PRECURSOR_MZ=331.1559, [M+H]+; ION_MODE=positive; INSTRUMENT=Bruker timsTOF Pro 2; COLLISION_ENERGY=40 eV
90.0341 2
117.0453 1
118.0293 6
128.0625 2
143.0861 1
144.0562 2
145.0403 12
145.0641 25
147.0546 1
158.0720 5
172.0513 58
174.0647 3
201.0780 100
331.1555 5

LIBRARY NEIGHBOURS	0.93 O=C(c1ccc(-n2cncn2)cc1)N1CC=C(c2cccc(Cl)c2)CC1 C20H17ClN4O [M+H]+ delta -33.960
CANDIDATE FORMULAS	C20H18N4O (+1.7 ppm), C12H19F5N4O (+2.2 ppm), C12H28ClN2O4P (+3.3 ppm), C14H23ClN4O3 (+8.3 ppm), C13H23N4O4P (+8.9 ppm); 50 CHNOPSFCl formulas within 10 ppm
FORMULA	C20H18N4O
PRECURSOR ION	C20H19N4O+
FRAGMENTS	201.0780 C10H9N4O+; 172.0513 C9H6N3O+; 145.0641 C10H9O+
RDBE	14
SMILES	O=C(c1ccc(-n2cncn2)cc1)N1CC=C(c2ccccc2)CC1
